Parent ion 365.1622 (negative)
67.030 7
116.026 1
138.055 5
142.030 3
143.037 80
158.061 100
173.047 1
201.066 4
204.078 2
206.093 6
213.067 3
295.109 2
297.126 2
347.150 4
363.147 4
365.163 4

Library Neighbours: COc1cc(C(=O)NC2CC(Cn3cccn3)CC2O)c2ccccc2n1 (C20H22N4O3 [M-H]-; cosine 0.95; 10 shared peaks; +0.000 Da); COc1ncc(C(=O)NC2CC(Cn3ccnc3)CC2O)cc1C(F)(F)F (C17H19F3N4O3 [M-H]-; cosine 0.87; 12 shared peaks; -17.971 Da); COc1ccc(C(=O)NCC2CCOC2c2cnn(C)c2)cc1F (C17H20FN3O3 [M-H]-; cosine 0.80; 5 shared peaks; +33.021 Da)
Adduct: [M-H]-
Formula: C20H22N4O3
Precursor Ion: C20H21N4O3-
Fragments: 347.150 C20H19N4O2-; 213.067 C12H9N2O2-; 206.093 C10H12N3O2-; 201.066 C11H9N2O2-; 158.061 C10H8NO-; 138.055 C7H8NO2-; 67.030 C3H3N2-
Rdbe: 12
Smiles: COc1ccc2c(C(=O)NC3CC(Cn4cccn4)CC3O)ccnc2c1
Instrument: Bruker timsTOF Pro 2
Collision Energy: 40 eV
Ccs: 194.1
